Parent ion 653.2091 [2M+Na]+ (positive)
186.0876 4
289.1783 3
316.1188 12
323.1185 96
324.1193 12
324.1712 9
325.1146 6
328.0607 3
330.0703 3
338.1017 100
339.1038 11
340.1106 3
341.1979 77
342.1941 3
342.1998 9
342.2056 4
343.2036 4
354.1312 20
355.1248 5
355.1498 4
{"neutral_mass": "315.1107", "formula": "C17H17NO5", "fragments": "186.0876 C10H13NNaO+", "groups": "carboxylic acid, amide, methoxy, benzene ring, furan", "smiles": "COc1ccc2c(c1)CN(C(=O)c1ccoc1CC(=O)O)CC2", "name": "2-[3-(7-methoxy-1,2,3,4-tetrahydroisoquinoline-2-carbonyl)furan-2-yl]acetic acid", "instrument": "Bruker timsTOF Pro 2", "collision_energy": "20/40/60 eV combined", "ccs": "241.7"}
